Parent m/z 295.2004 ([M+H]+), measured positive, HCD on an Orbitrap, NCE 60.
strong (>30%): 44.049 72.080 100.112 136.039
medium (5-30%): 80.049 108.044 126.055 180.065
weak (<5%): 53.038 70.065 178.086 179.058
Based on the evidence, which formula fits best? C16H26N2O3. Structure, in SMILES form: CCCOc1ccc(C(=O)OCCN(CC)CC)cc1N. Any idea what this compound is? proparacaine.
